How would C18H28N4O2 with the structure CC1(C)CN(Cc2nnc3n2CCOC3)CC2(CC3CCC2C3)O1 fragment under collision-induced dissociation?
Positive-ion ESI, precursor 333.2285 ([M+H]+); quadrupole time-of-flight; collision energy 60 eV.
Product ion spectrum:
strong (>30%): 79.0551 [C6H7+] 208.1705 [C13H22NO+] 98.0970 [C6H12N+] 107.0861 [C8H11+] 178.1598 [C12H20N+] 84.0817 [C5H10N+]
medium (5-30%): 95.0864 [C7H11+] 77.0395 [C6H5+] 91.0550 [C7H7+] 126.0670 [C5H8N3O+] 82.0660 [C5H8N+] 112.1129 [C7H14N+]
CCS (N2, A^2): 183.8
